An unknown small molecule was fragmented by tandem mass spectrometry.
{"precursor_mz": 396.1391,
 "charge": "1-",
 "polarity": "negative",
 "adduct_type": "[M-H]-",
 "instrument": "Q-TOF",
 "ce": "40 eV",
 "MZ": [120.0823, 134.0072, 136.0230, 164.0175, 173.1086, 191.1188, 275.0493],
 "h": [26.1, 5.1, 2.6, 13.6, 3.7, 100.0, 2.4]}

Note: [M-H]- assumed; M = 396.1391 + 1.0073 = 397.1464 Da.
My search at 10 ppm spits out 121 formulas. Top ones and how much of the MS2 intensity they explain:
C15H22F3N3O6 +0.8 ppm, 100%
C14H23N9OS2 -0.8 ppm, 100%
C21H23N3O3S +0.9 ppm, 100%
C13H19N9O6 +1.4 ppm, 100%
C16H18F3N7O2 -2.6 ppm, 100%
Equal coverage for C21H23N3O3S and C13H19N9O6 in the MS/MS; the formula we report is C21H23N3O3S (+0.9 ppm, RDBE 12).
Reading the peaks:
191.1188 C11H15N2O-, loss of C10H7NO2S
173.1086 C11H13N2-, loss of C10H9NO3S
164.0175 C8H6NOS-, loss of C13H16N2O2
134.0072 C7H4NS-, loss of C14H18N2O3
120.0823 C8H10N-, loss of C13H12N2O3S
Confirmed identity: N-(2,5-dimethylphenyl)-2-[N-methyl-2-(3-oxo-3,4-dihydro-2H-1,4-benzothiazin-4-yl)acetamido]acetamide, C21H23N3O3S, Cc1ccc(C)c(NC(=O)CN(C)C(=O)CN2C(=O)CSc3ccccc32)c1
